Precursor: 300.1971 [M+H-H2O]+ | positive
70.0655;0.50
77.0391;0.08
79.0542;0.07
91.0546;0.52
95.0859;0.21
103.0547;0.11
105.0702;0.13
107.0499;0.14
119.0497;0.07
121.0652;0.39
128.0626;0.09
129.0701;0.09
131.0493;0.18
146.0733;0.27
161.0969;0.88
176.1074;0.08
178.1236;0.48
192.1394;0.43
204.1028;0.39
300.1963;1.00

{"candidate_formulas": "C16H28FNO4 (+0.5 ppm), C19H27NO3 (+4.1 ppm), C13H28N5O2P (+7.3 ppm), C16H29ClFN3 (-9.5 ppm); 13 CHNOPSFCl formulas within 10 ppm", "formula": "C19H27NO3", "smiles": "COc1ccccc1C1CCCN1C(=O)CC1(O)CCCCC1", "instrument": "Bruker timsTOF Pro 2", "collision_energy": "stepped 20/40/60 eV", "ccs": "171.5"}
